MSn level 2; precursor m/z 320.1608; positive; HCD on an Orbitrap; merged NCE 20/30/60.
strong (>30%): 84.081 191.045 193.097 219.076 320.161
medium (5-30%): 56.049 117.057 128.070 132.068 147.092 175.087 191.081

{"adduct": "[M+H]+", "neutral_mass": "319.1532", "precursor_ion": "C16H22N3O4+", "fragments": "219.076 C11H11N2O3+, 193.097 C10H13N2O2+, 191.081 C10H11N2O2+, 191.045 C9H7N2O3+, 132.068 C8H8N2+, 128.070 C6H10NO2+, 84.081 C5H10N+, 56.049 C3H6N+", "diagnostic_ions": "84.081 = tetrahydropyridinium (piperidine type)", "formula": "C16H21N3O4", "rdbe": "8", "groups": "ester, alcohol, methoxy, urea, pyridine, piperidine", "smiles": "COC(=O)c1cnc2c(c1)CCCN2C(=O)N1CCCC(O)C1"}
